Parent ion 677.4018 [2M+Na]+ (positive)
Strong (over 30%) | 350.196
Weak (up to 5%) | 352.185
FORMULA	C18H25N5O
INSTRUMENT	Bruker timsTOF Pro 2
COLLISION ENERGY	60 eV
CCS	273.3
